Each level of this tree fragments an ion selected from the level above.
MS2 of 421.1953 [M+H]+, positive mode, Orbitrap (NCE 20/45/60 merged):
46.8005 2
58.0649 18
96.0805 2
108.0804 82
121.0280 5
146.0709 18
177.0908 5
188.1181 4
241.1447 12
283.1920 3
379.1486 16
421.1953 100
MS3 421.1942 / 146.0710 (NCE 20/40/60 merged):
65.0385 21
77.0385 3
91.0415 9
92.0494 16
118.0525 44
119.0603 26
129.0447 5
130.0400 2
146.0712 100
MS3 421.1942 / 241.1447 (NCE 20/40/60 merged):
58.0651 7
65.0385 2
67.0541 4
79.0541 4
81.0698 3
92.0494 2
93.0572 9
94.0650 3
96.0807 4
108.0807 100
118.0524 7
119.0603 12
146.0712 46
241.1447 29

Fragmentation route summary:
C20H24F3N6O+, minus C12H16F3N3O gives C8H8N3+
C20H24F3N6O+, minus C6H7F3N2O gives C14H17N4+
- Proposed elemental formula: C20H23F3N6O
- Which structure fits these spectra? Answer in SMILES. CC(C)n1c(N2CC3CN(Cc4nnc(C(F)(F)F)o4)CC3C2)nc2ccccc21
